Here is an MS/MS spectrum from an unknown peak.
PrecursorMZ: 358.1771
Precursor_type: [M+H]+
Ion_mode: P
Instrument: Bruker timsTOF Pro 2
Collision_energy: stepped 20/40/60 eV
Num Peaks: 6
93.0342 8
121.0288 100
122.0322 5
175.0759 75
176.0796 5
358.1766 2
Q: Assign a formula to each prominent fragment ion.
175.0759 C11H11O2+; 121.0288 C7H5O2+; 93.0342 C6H5O+
Fragment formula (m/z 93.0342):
C6H5O+
What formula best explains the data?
C19H23N3O4
Which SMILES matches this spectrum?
COC1CC(c2nnc(C)o2)N(C(=O)c2ccc(OCC3CC3)cc2)C1
